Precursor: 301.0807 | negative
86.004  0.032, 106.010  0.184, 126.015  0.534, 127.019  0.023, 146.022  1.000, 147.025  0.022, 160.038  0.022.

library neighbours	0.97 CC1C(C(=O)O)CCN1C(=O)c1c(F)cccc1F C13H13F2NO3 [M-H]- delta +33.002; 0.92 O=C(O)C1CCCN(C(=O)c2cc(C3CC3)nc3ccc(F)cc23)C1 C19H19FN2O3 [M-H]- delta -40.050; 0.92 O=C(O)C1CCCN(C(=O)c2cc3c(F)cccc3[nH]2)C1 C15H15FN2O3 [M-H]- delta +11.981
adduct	[M-H]-
formula	C13H13F3N2O3
fragments	146.022 C6H3F3N-; 126.015 C6H2F2N-; 106.010 C6HFN-
smiles	O=C(O)CC1CCCN1C(=O)c1ncccc1C(F)(F)F
instrument	Bruker timsTOF Pro 2
collision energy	40 eV
ccs	164.4
